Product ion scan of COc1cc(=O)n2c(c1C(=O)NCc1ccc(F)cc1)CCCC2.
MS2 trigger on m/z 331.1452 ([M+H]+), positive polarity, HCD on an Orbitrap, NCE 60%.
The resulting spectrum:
    55.054 (int. 7)
    109.045 (int. 93)
    110.096 (int. 6)
    122.096 (int. 19)
    136.076 (int. 5)
    148.076 (int. 21)
    150.055 (int. 11)
    150.091 (int. 8)
    163.063 (int. 4)
    177.079 (int. 7)
    178.050 (int. 100)
    178.086 (int. 13)
    180.102 (int. 7)
    193.061 (int. 5)
    206.081 (int. 82)
    221.092 (int. 5)
